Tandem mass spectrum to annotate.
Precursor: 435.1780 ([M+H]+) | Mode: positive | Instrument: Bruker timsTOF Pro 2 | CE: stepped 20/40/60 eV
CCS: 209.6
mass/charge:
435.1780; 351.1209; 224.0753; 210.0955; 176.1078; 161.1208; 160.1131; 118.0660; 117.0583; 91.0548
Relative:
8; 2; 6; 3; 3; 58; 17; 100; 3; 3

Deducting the [M+H]+ adduct from the precursor gives 435.1780 - 1.0073 = 434.1707 Da.
At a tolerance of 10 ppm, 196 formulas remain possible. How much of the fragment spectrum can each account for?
C16H28Cl2N8O2 -1.2 ppm, 100%
C18H27FN2O9 +1.5 ppm, 100%
C22H30N2O3S2 +2.2 ppm, 100%
Equal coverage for C22H30N2O3S2 and C16H28Cl2N8O2 in the MS/MS; the formula we report is C22H30N2O3S2 (+2.2 ppm, RDBE 9).
Explaining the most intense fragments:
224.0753 C11H14NO2S+, loss of C11H17NOS
161.1208 C11H15N+, loss of C11H16NO3S2
160.1131 C11H14N+, loss of C11H17NO3S2
118.0660 C8H8N+, loss of C14H23NO3S2
91.0548 C7H7+, loss of C15H24N2O3S2; benzyl/tropylium
Fragment-to-structure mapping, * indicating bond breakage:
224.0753 *S(=O)(=O)N1CC(C(C)C)c2ccccc21
161.1208 *N1CC(C(C)C)c2ccccc21
160.1131 *N1CC(C(C)C)c2ccccc21
118.0660 *C1CN(*)c2ccccc21
Our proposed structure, CC(C)C1CN(S(=O)(=O)c2ccc(CCNC(=O)C(C)(C)C)s2)c2ccccc21, matches the formula C22H30N2O3S2.
